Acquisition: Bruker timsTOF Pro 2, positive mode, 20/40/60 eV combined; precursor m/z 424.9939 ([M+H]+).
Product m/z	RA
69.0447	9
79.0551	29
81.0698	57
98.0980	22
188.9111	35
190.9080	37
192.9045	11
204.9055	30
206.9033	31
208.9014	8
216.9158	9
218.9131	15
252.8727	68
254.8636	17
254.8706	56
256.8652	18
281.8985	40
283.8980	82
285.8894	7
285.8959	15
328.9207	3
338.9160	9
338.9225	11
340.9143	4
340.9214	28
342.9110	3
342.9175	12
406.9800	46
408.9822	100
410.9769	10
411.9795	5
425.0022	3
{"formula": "C14H18BrClN2O4S", "smiles": "Brc1ccc(S(=O)(=O)NCC(=O)N2CCC(C)(O)CC2)c(Cl)c1"}
